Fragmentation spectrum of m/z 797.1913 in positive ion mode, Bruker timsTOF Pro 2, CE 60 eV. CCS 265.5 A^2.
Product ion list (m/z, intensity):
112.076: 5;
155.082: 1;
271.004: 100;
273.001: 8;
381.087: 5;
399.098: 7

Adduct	[2M+H]+
Neutral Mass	398.0912
Formula	C18H17F3N2O3S
Smiles	CC1(CNC(=O)c2ccc(-c3ccc(OC(F)(F)F)cc3)s2)CCC(=O)N1
